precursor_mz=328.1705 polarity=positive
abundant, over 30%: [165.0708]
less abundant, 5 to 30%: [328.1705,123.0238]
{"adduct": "[M+H]+", "formula": "C20H22FNO2", "smiles": "O=C(CCCN1CCOC(c2ccccc2)C1)c1ccc(F)cc1", "instrument": "Orbitrap ID-X", "collision_energy": "30% (normalized)"}
